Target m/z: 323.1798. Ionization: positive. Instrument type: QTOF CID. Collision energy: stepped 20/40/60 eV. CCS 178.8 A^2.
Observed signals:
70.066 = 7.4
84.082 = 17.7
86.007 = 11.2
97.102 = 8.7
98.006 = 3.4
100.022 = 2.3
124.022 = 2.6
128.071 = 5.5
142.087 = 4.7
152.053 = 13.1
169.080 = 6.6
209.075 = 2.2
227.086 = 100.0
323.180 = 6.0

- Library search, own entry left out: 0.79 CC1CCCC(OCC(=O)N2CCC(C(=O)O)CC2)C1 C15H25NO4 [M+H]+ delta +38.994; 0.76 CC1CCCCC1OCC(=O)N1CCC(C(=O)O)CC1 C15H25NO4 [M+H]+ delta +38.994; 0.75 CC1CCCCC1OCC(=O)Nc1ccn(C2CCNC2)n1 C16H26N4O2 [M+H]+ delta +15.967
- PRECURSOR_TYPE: [M+H]+
- Candidate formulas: C25H22 (+1.2 ppm), C17H23F5 (+1.7 ppm), C17H26N2O2S (+3.2 ppm), C19H24F2O2 (-5.9 ppm); 28 CHNOPSFCl formulas within 10 ppm
- Formula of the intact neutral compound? C17H26N2O2S
- What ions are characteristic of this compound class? 84.082 = tetrahydropyridinium (piperidine type)
- Resolved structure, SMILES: CC1CCCCC1OCC(=O)N1CCCCC1c1nccs1
